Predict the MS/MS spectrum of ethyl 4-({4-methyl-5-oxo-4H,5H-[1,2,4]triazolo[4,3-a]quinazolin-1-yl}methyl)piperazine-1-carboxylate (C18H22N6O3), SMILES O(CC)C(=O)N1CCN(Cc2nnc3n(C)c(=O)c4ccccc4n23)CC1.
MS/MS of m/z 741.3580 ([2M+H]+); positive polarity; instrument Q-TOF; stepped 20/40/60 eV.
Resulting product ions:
143.083/26 = C6H11N2O2+; 163.124/41; 171.113/720 = C8H15N2O2+; 325.142/120 = C16H17N6O2+; 371.183/1000 = C18H23N6O3+
Collision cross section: 263.3
